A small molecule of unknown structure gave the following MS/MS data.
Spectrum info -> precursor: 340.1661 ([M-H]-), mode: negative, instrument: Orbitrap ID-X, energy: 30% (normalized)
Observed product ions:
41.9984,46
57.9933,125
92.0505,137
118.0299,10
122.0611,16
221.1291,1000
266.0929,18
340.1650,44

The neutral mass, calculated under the [M-H]- assumption, is 340.1661 + 1.0073 = 341.1734 Da.
With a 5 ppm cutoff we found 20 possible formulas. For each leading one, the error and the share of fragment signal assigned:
C13H24N7O2P +1.4 ppm, 100%
C19H23N3O3 -1.7 ppm, 100%
C12H20FN9O2 +2.9 ppm, 100%
Equal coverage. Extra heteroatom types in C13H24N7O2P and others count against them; C19H23N3O3 stands (-1.7 ppm, RDBE 10).
Going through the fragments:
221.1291 C12H17N2O2-, loss of C7H5NO
92.0505 C6H6N-, loss of C13H16N2O3
57.9933 CNO2-, loss of C18H22N2O
41.9984 CNO-, loss of C18H22N2O2; cyanate
Confirmed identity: Nexturastat A, C19H23N3O3, C(=O)(NO)c1ccc(CN(CCCC)C(=O)Nc2ccccc2)cc1
Compound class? N-phenylureas
